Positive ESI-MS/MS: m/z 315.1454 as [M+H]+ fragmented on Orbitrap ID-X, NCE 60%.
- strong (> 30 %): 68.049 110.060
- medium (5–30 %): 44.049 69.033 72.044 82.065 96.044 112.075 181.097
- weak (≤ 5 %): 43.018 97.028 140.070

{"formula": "C16H18N4O3", "groups": "amide; furan; pyrazole", "smiles": "N(CCn1cc(-c2ccoc2)cn1)C(=O)Cc1c(C)noc1C"}
